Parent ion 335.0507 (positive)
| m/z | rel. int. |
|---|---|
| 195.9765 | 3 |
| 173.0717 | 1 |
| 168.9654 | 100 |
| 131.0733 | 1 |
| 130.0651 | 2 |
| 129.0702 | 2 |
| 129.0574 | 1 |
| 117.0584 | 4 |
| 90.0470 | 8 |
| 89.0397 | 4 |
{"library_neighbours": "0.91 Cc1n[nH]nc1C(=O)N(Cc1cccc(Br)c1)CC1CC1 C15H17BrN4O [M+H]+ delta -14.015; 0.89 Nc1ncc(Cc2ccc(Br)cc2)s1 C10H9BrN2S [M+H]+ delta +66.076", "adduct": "[M+H]+", "formula": "C14H15BrN4O", "fragments": "195.9765 C8H7BrN+, 168.9654 C7H6Br+, 90.0470 C7H6+, 89.0397 C7H5+", "smiles": "O=C(c1c[nH]nn1)N(Cc1cccc(Br)c1)CC1CC1", "instrument": "Bruker timsTOF Pro 2", "collision_energy": "40 eV", "ccs": "169.9"}
